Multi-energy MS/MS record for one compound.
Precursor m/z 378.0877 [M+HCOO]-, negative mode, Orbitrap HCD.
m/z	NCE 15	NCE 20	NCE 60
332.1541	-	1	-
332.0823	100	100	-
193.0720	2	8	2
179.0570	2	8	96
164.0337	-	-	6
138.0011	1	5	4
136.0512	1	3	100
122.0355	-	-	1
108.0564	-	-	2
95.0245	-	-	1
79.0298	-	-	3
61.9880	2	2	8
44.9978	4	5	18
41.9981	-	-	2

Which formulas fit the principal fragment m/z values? 332.0823 C14H14N5O3S-; 179.0570 C7H7N4O2-. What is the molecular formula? C14H15N5O3S. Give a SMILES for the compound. Cn1c(=O)c2c(ncn2CC(=O)NCc2ccsc2)n(C)c1=O.
